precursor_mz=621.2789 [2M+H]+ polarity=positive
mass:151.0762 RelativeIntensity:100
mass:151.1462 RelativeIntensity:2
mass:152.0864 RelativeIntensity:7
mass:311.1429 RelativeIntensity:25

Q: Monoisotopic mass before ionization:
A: 310.1351
Q: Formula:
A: C15H22N2O3S
Q: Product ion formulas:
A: 151.0762 C9H11O2+
Q: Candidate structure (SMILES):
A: CCN(Cc1ccc(OC)c(OC)c1)C(=O)C1CSCN1
Q: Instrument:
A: Bruker timsTOF Pro 2
Q: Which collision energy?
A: 20/40/60 eV combined
Q: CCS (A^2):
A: 231.9
